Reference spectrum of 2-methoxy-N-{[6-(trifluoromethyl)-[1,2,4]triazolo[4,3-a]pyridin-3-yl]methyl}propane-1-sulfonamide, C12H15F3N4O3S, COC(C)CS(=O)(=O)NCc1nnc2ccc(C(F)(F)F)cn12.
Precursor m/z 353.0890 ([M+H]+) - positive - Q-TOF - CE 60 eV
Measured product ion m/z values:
75.0043 (3); 78.9852 (4) (CH3O2S+); 125.0205 (4); 126.0153 (24); 141.0263 (14); 145.0266 (2); 146.0214 (100); 152.0308 (13); 161.0326 (7); 164.0318 (4); 172.0368 (9); 187.0354 (2); 188.0436 (25) (C7H5F3N3+); 200.0435 (55) (C8H5F3N3+); 215.0548 (2)
